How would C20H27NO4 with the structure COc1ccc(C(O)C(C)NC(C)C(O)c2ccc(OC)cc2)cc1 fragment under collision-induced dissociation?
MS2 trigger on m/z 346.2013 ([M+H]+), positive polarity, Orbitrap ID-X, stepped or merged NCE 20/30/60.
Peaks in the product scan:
  310.1805 100
  91.0538 38
  121.0646 33
  164.1071 23
  149.0962 18
  346.2015 17
  328.1910 16
  188.1071 12
  161.0961 12
  147.0803 10
  107.0487 6
  115.0538 6
  117.0694 6
  132.0565 6
  135.0802 5
  174.0914 5
  189.1150 4
  105.0694 4
  165.0912 3
  162.0913 3
